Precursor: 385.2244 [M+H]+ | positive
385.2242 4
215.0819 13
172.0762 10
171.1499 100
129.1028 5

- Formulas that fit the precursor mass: C12H30FN8O3P (+2.3 ppm), C21H28N4O3 (+2.6 ppm), C18H34F2O4S (+6.6 ppm), C17H24N10O (+9.5 ppm); 57 CHNOPSFCl formulas within 10 ppm
- Neutral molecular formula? C21H28N4O3
- Elucidated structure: CC1CC(N2CCOCC2)CN1C(=O)NCc1cc2ccccc2n(C)c1=O
- Compound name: 2-methyl-N-[(1-methyl-2-oxo-1,2-dihydroquinolin-3-yl)methyl]-4-(morpholin-4-yl)pyrrolidine-1-carboxamide
- Which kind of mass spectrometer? Bruker timsTOF Pro 2
- Collision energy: 20 eV
- Collision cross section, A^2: 200.2
